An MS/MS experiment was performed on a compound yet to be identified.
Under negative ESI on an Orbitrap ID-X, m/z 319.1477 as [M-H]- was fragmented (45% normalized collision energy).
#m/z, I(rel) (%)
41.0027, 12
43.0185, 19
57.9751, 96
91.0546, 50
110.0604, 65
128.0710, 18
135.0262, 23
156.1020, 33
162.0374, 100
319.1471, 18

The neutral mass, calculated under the [M-H]- assumption, is 319.1477 + 1.0073 = 320.1550 Da.
5 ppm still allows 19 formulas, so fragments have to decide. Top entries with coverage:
C14H22F2N2O4 +0.7 ppm, 47%
C10H21FN8OS +2.1 ppm, 88%
C17H24N2O2S -2.7 ppm, 100%
C15H23F3N2S +4.9 ppm, 65%
Scoring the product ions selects C17H24N2O2S (mass error -2.7 ppm, RDBE 7).
Working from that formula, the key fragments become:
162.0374 C9H8NS-, loss of C8H15NO2
156.1020 C8H14NO2-, loss of C9H9NS
128.0710 C6H10NO2-, loss of C11H13NS
110.0604 C6H8NO-, loss of C11H15NOS
91.0546 C7H7-, loss of C10H16N2O2S
57.9751 CNS-, loss of C16H23NO2
43.0185 C2H3O-, loss of C15H20N2OS
41.0027 C2HO-, loss of C15H22N2OS
Substructure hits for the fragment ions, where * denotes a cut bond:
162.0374 *C(=S)NCCc1ccccc1
156.1020 *N1CCC(C(=O)OCC)CC1
128.0710 *OC(=O)C1CCN(*)CC1
110.0604 *C(=O)C1CCN(*)CC1
Structure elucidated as CCOC(=O)C1CCN(C(=S)NCCc2ccccc2)CC1; its formula is C17H24N2O2S.
